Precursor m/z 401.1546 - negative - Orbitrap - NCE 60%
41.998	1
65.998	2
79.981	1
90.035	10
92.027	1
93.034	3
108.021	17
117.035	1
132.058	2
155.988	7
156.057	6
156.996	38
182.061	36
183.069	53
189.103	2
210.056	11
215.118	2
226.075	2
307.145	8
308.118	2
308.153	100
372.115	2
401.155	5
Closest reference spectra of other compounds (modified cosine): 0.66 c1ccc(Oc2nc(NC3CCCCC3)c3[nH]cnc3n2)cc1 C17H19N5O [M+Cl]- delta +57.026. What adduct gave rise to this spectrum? [M-H]-. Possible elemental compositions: C21H26N2O4S (+1.4 ppm), C13H26Cl2F2N8 (-1.7 ppm), C12H27ClN6O7 (-2.7 ppm); 67 CHNOPSFCl formulas within 5 ppm. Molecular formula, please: C21H26N2O4S. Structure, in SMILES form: CCOc1ccc(S(=O)(=O)Nc2ccccc2C(=O)NC2CCCCC2)cc1.
